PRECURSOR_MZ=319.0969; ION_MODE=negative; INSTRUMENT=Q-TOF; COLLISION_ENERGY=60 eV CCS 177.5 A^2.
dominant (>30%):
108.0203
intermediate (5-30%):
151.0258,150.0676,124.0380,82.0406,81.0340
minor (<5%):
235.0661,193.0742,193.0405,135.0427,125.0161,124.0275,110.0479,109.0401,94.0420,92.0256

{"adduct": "[M-H]-", "formula": "C15H17ClN4O2", "precursor_ion": "C15H16ClN4O2-", "fragments": "150.0676 C7H8N3O-, 108.0203 C4H2N3O-, 82.0406 C3H4N3-", "groups": "amide; benzene ring; pyrazole; aryl chloride", "smiles": "CC(C)(Cc1ccc(Cl)cc1)C(=O)Nc1cc(C(N)=O)n[nH]1"}
